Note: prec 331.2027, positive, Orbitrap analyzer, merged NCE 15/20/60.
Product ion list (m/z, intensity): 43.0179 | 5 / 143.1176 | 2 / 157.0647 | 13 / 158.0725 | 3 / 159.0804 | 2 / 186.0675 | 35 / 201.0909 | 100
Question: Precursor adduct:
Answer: [M+H]+
Question: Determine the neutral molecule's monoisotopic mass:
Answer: 330.1943
Question: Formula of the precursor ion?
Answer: C19H27N2O3+
Question: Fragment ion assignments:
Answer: 201.0909 C13H13O2+; 186.0675 C12H10O2+; 157.0647 C11H9O+
Question: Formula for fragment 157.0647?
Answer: C11H9O+
Question: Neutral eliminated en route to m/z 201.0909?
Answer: C6H14N2O
Question: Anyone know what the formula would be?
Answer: C19H26N2O3
Question: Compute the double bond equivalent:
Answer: 8
Question: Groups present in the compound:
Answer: alcohol, secondary amine, tertiary amine, benzene ring, morpholine, furan
Question: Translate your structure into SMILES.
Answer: CC(O)c1ccc(-c2ccc(CNCCN3CCOCC3)o2)cc1
